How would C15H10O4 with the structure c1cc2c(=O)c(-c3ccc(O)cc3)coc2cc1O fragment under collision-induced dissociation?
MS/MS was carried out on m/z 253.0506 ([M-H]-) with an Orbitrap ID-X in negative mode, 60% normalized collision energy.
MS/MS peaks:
Intense at m/z 253.050 [C15H9O4-] / 224.047 / 223.039 / 208.052 [C14H8O2-] / 133.029 [C8H5O2-] / 132.021 [C8H4O2-] / 91.018 [C6H3O-].
Moderate at m/z 209.060 [C14H9O2-] / 197.060 / 196.052 / 195.044 / 180.057 / 169.065 / 153.019 / 135.008 / 41.003.
